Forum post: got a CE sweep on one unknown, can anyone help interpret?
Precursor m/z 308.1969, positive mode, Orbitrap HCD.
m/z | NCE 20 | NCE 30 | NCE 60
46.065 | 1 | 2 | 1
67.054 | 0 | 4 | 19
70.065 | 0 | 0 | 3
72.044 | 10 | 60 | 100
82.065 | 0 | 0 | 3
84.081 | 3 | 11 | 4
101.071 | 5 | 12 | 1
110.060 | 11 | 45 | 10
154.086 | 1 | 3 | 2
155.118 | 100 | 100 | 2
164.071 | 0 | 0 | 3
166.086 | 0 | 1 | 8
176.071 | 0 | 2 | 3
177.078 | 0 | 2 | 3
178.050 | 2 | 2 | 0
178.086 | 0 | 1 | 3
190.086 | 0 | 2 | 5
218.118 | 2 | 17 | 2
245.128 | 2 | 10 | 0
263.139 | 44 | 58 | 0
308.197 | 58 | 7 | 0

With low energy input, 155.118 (C8H15N2O+) is the prominent product ion; with high energy input, 72.044 (C3H6NO+) is.
Ion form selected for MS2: [M+H]+. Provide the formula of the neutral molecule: C16H25N3O3. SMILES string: COc1cc(NC2CCCN(C(=O)N(C)C)C2)cc(OC)c1.
